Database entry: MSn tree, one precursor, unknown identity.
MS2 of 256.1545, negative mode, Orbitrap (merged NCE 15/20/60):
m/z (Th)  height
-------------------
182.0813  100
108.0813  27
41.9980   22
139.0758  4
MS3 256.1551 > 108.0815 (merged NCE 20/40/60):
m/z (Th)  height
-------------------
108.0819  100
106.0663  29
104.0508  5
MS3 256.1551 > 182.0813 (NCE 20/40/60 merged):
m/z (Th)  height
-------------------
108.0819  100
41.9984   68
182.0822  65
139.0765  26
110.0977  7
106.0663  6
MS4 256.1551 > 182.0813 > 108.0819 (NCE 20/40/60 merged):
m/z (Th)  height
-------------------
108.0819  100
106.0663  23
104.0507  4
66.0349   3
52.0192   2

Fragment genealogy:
C13H22NO4- -(C6H12O4)-> C7H10N-
C13H22NO4- -(C4H10O)-> C9H12NO3- -(C2H2O3)-> C7H10N-
Ion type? [M-H]-
MolecularFormula: C13H23NO4
Please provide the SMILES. CC(C)(C)OC(=O)NC(CC1CCCC1)C(=O)O
